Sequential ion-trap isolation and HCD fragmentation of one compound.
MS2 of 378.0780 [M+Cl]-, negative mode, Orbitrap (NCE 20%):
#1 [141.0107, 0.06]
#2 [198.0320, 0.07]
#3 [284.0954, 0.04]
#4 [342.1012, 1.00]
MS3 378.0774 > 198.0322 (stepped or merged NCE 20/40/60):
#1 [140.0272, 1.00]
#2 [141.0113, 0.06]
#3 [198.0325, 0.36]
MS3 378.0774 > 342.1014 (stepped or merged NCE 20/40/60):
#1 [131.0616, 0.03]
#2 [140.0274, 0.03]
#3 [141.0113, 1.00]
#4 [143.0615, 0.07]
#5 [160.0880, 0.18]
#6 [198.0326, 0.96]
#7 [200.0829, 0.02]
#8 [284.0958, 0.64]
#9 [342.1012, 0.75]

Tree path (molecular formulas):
C18H18Cl2N3O2- -(C9H9ClN2)-> C9H9ClNO2-
C18H18Cl2N3O2- -(ClH)-> C18H17ClN3O2-
Q: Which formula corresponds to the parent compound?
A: C18H18ClN3O2
Q: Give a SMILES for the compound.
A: Cc1cc(Cl)ccc1OCC(=O)NCCc1nc2ccccc2[nH]1
